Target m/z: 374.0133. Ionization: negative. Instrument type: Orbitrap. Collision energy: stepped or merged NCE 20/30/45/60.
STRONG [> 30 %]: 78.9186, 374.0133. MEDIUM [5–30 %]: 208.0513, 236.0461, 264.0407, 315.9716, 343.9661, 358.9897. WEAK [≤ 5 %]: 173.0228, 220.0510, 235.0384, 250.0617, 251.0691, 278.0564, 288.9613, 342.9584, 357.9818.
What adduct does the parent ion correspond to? [M-H]-. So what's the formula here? C16H14BrN3O3. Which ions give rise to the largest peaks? 358.9897 C15H10BrN3O3-; 343.9661 C14H7BrN3O3-; 315.9716 C13H7BrN3O2-; 250.0617 C14H8N3O2-; 78.9186 Br-. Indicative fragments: 78.9186 = bromide. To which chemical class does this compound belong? Benzodiazines. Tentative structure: COc1cc2ncnc(Nc3ccc(O)c(Br)c3)c2cc1OC. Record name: WHI-P154.
